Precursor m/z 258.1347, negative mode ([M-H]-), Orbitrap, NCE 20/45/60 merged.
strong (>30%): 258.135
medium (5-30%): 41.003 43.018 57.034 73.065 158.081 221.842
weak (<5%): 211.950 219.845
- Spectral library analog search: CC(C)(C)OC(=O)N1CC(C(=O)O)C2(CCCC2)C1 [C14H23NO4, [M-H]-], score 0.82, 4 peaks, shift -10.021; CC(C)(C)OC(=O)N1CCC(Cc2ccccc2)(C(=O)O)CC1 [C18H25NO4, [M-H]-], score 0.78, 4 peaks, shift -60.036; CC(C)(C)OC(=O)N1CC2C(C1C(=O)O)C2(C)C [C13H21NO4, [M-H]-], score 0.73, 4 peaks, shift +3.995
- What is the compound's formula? C12H21NO5
- Report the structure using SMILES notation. C1(C)(C)CN(C(=O)OC(C)(C)C)CC(C(=O)O)O1
